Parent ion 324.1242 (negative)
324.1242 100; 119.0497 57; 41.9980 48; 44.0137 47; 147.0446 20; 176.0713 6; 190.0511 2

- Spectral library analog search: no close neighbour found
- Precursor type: [M-H]-
- Formula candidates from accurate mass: C19H19NO4 (+0.2 ppm), C12H25ClN3O3P (-2.2 ppm), C16H20FNO5 (-3.3 ppm); 23 CHNOPSFCl formulas within 5 ppm
- Top-ranked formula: C19H19NO4
- Which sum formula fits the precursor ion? C19H18NO4-
- What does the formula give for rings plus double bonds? 11
- Groups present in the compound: amide; alcohol; methoxy; benzene ring; furan
- Can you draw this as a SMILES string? C(CNC(=O)c1cc2cccc(OC)c2o1)C(O)c1ccccc1
- MS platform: Orbitrap ID-X
- CE: 20% (normalized)
